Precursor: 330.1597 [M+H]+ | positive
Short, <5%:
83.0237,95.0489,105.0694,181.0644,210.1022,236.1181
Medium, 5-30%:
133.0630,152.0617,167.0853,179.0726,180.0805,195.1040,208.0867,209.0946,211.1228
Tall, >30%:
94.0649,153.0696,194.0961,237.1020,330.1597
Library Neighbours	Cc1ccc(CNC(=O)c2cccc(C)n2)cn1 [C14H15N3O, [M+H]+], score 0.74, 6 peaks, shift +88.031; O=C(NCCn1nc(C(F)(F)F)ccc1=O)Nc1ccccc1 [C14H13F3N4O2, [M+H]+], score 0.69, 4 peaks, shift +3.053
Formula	C21H19N3O
Fragments	237.1020 C15H13N2O+, 194.0961 C14H12N+, 94.0649 C6H8N+
Smiles	CC(=NNC(=O)Nc1ccccc1)c1ccc(-c2ccccc2)cc1
Instrument	Orbitrap ID-X
Collision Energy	NCE 20/30/45/60 merged
